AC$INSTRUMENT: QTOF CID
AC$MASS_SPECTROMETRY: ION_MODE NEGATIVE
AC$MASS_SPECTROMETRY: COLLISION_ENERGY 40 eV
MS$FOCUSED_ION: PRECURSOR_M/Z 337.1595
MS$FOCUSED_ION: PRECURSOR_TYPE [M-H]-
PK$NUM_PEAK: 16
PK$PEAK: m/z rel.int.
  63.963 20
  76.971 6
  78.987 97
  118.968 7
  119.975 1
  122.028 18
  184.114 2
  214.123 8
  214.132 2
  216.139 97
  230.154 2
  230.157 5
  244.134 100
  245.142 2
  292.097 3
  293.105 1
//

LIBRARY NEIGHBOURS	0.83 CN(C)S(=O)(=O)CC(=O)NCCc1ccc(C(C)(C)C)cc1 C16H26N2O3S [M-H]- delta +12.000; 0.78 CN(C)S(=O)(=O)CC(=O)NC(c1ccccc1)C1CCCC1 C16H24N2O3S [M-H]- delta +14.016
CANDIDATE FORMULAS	C17H26N2O3S (+1.1 ppm), C15H28F2N2S2 (+1.7 ppm), C18H27O4P (+6.2 ppm); 42 CHNOPSFCl formulas within 10 ppm
FORMULA	C17H26N2O3S
SMILES	CN(C)S(=O)(=O)CC(=O)NCC1CCC(c2ccccc2)CC1
